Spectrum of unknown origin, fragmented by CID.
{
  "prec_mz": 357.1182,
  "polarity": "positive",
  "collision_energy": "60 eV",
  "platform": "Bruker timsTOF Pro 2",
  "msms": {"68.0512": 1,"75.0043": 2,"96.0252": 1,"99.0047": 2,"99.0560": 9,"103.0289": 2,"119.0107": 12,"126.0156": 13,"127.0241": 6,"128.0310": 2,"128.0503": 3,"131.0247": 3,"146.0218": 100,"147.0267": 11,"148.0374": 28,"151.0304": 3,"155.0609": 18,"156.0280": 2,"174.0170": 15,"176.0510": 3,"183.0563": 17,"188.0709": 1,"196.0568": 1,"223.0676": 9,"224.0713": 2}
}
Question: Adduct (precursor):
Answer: [M+H]+
Question: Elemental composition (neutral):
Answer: C15H15F3N4O3
Question: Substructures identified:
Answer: amide, alcohol, pyridine, pyrrolidine, pyrazole, trifluoromethyl
Question: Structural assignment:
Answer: Cn1cc(OC2CN(C(=O)c3ccncc3C(F)(F)F)CC2O)cn1
